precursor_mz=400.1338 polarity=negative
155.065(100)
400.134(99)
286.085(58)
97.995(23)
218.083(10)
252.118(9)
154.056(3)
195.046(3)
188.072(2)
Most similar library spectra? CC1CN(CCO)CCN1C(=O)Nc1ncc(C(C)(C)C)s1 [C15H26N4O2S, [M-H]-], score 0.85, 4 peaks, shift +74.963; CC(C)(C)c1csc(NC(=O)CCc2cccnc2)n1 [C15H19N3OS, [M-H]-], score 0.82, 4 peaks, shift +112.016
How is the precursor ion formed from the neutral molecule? [M-H]-
Theoretical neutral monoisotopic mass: 401.1409
Candidate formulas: C20H23N3O4S (+0.4 ppm), C22H24ClNO4 (+4.2 ppm), C16H29Cl2NO6 (+9.7 ppm); 133 CHNOPSFCl formulas within 10 ppm
Which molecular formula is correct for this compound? C20H23N3O4S
Q: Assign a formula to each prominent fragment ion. 252.118 C12H18N3OS-; 218.083 C12H12NO3-; 155.065 C7H11N2S-; 97.995 C3H2N2S-
Proposed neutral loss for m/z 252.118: C8H4O3
SMILES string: CC(C)(C)c1csc(NC(=O)C2CCCN2C(=O)c2ccc3c(c2)OCO3)n1
Instrument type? Bruker timsTOF Pro 2
Energy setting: 40 eV
CCS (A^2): 199.8
